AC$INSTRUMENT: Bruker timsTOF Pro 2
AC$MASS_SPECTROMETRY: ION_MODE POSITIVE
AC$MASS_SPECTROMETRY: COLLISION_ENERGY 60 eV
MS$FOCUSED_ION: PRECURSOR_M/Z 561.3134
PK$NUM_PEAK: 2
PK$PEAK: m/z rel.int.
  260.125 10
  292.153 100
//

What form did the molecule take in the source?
[2M+Na]+
neutral_monoisotopic_mass:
269.1627
What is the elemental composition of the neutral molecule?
C14H23NO4
Proposed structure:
COC1(CC(=O)N2CCCC(C)(C(=O)O)C2)CCC1
